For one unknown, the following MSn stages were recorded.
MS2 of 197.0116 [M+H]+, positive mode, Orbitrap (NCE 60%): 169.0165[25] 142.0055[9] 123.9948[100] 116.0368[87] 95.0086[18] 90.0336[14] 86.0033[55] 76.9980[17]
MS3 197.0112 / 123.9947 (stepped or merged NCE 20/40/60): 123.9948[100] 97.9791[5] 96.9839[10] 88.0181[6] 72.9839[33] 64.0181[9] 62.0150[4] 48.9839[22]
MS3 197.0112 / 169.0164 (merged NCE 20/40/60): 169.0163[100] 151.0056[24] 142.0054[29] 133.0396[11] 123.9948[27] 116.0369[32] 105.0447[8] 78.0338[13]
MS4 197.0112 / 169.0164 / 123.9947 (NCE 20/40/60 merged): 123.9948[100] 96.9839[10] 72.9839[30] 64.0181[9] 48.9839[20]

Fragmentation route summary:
C8H6ClN2O2+, minus CO gives C7H6ClN2O+, minus CH3NO gives C6H3ClN+
{"formula": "C8H5ClN2O2", "smiles": "O=C(O)c1cc2c(Cl)cccn2n1"}
